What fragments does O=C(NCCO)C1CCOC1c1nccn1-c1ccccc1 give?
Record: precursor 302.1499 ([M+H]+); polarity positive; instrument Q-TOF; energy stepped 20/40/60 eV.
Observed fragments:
- abundant: 183.0915 [C12H11N2+], 185.1076 [C12H13N2+], 197.1078 [C13H13N2+], 215.1183 [C13H15N2O+], 241.0977 [C14H13N2O2+], 302.1507 [C16H20N3O3+]
- less abundant: 145.0762 [C9H9N2+], 184.0992
Collision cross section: 169.5
